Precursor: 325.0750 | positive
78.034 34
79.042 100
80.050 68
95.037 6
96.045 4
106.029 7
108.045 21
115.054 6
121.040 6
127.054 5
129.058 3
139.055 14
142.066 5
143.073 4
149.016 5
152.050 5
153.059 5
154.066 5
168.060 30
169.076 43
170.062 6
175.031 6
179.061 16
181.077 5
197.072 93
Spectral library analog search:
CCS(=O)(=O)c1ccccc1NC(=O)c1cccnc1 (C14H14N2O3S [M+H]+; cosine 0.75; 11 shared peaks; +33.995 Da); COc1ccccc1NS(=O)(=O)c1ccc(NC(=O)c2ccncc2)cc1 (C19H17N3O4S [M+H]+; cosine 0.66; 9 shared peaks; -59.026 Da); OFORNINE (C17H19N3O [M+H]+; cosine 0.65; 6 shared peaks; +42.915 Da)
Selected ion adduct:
[M+H]+
Formula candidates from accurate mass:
C18H13ClN2O2 (+3.6 ppm), C13H13FN4O3S (-4.7 ppm), C8H19ClFN2O6P (+7.4 ppm); 91 CHNOPSFCl formulas within 10 ppm
What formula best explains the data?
C18H13ClN2O2
For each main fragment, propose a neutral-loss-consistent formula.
169.076 C11H9N2+, 80.050 C5H6N+, 79.042 C5H5N+
Can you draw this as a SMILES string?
O=C(Nc1ccc(Oc2ccccc2Cl)cc1)c1cccnc1
Instrument:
Bruker timsTOF Pro 2
Collision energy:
60 eV
CCS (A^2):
176.6
